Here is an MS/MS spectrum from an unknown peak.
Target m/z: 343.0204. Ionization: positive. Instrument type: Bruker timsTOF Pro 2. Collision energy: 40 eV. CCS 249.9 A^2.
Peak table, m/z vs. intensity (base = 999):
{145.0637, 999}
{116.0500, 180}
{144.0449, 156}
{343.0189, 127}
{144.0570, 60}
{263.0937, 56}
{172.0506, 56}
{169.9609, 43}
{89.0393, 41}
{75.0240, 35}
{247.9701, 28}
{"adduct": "[M+H]+", "neutral_mass": "342.0116", "precursor_ion": "C15H12BrN4O+", "fragments": "263.0937 C15H11N4O+, 172.0506 C9H6N3O+, 169.9609 C6H5BrN+, 144.0570 C8H6N3+, 89.0393 C7H5+, 75.0240 C6H3+", "neutral_losses": "BrH (hydrogen bromide) to 263.0937", "formula": "C15H11BrN4O", "rdbe": "12", "groups": "amide; benzene ring; aryl bromide", "name": "N-(2-bromophenyl)-3-(1H-1,2,3-triazol-1-yl)benzamide", "smiles": "C(=O)(Nc1ccccc1Br)c1cccc(-n2ccnn2)c1"}
